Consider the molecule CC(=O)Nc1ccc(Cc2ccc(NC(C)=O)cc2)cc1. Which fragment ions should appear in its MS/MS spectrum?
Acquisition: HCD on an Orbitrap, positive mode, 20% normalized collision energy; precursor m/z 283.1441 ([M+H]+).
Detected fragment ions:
# MAJOR
106.0648,148.0755
# MODERATE
241.1340
# MINOR
107.0489,265.1342,283.1451
